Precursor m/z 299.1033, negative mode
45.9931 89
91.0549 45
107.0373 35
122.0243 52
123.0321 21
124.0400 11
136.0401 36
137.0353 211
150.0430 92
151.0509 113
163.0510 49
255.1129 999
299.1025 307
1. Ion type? [M-H]-
2. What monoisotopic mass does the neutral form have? 300.1110
3. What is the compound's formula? C16H16N2O4
4. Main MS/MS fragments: 255.1129 C15H15N2O2-, 151.0509 C7H7N2O2-, 137.0353 C6H5N2O2-
5. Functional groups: carboxylic acid; aniline nitrogen; nitro; benzene ring
6. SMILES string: O=C(O)c1cc([N+](=O)[O-])ccc1NCCCc1ccccc1
7. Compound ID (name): NPPB
8. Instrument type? Orbitrap ID-X
9. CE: NCE 20/30/60 merged
